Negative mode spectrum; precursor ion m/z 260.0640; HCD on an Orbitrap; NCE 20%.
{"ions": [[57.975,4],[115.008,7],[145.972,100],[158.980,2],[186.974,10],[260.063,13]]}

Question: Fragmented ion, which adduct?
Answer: [M-H]-
Question: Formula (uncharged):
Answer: C8H15N5OS2
Question: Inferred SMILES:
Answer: CCN(CC)C(=O)CSc1n[nH]c(=S)n1N
